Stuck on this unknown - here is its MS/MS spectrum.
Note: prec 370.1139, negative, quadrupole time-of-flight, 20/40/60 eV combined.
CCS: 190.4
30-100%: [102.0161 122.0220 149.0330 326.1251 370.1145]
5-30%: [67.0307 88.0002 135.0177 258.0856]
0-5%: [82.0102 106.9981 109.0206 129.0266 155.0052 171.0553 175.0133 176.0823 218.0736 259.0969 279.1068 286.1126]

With [M-H]- as the ion type, we get M = 370.1139 + 1.0073 = 371.1212.
Taking C15H16F3N5O3 from the 98 candidates at 10 ppm (+1.8 ppm error, RDBE 9).
Reading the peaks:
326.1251 C14H15F3N5O-, loss of carbon dioxide (CO2)
258.0856 C11H11F3N3O-, loss of C4H4N2O2
149.0330 C5H4F3N2-, loss of C10H11N3O3
135.0177 C4H2F3N2-, loss of C11H13N3O3
67.0307 C3H3N2-, loss of C12H12F3N3O3
Substructures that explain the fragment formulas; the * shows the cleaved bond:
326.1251 *c1cnn(C2CCN(C(=O)c3c(C(F)(F)F)cnn3C)CC2)c1
258.0856 *C1CCN(C(=O)c2c(C(F)(F)F)cnn2C)CC1
149.0330 *c1c(C(F)(F)F)cnn1C
135.0177 *c1c(C(F)(F)F)cnn1*
Pretty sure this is Cn1ncc(C(F)(F)F)c1C(=O)N1CCC(n2cc(C(=O)O)cn2)CC1 - formula checks out as C15H16F3N5O3.
